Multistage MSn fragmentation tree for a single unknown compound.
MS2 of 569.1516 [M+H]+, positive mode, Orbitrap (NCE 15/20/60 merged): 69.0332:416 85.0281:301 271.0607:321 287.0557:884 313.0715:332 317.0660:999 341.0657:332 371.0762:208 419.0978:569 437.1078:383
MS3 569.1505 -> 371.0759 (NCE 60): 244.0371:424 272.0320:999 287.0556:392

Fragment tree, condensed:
C25H29O15+ -(C6H14O7)-> C19H15O8+
Empirical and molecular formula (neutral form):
C25H28O15
Ontology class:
Organoheterocyclic compounds > Benzopyrans > 1-benzopyrans
Natural-product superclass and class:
Shikimates and Phenylpropanoids; Xanthones; Plant xanthones
Exam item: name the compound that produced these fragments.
Polygalaxanthone III
Q: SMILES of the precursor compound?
COc1cc2c(=O)c3c(O)c(C4OC(COC5OCC(O)(CO)C5O)C(O)C(O)C4O)c(O)cc3oc2cc1O
